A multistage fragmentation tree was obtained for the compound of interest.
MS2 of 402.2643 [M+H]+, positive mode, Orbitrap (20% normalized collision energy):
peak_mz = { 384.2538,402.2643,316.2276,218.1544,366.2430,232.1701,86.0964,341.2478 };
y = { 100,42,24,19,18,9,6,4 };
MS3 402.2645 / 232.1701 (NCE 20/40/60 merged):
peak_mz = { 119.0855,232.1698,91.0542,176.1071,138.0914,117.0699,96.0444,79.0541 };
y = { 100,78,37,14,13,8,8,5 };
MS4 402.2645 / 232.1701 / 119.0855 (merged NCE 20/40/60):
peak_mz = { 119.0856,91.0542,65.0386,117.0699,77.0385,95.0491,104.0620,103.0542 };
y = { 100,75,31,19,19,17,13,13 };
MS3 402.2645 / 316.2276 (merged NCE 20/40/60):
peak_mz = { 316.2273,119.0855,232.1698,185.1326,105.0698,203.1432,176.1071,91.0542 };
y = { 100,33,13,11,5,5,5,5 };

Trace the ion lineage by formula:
C24H36NO4+, minus C4H6O2 gives C20H30NO2+
Q: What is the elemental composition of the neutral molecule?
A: C24H35NO4
Q: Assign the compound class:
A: Organoheterocyclic compounds > Isoindoles and derivatives > Isoindolines
Q: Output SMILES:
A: CC1=CC2C=C(C)C(C)C3C(CC(C)C)NC(=O)C23OC(=O)C=CCC(O)CC1
